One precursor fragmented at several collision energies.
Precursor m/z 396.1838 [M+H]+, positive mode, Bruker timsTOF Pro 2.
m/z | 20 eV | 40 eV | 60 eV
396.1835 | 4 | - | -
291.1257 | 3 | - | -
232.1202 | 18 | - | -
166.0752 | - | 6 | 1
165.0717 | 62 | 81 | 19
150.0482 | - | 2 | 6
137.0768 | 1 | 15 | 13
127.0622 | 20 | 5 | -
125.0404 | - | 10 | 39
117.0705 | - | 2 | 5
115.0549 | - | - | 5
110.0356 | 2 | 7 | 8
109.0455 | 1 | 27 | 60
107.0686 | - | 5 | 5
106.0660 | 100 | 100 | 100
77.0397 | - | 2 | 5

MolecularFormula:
C21H22FN5O2
Can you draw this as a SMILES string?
O=C(Nc1ccn(CCc2ccncc2)n1)NC1CCCOc2cc(F)ccc21
